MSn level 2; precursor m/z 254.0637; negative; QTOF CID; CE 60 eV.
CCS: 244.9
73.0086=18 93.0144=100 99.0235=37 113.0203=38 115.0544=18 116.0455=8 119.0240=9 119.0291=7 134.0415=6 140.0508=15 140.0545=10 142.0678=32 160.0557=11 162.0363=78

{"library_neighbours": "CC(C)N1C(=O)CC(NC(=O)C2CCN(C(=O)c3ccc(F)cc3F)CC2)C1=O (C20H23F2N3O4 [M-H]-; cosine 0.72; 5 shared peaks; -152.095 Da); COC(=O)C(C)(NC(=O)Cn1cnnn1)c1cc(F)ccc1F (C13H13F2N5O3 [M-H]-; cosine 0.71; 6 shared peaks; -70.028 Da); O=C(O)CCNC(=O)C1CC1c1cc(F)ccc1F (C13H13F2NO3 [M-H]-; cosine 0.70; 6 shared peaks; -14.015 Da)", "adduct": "[M-H]-", "formula": "C12H11F2NO3", "fragments": "162.0363 C9H5FNO-, 160.0557 C10H7FN-, 113.0203 C6H3F2-, 93.0144 C6H2F-, 73.0086 C6H-", "rdbe": "7", "smiles": "c1ccc(F)c(F)c1C(=O)N1CCCC1C(=O)O", "name": "(2R)-1-(2,3-difluorobenzoyl)pyrrolidine-2-carboxylic acid"}
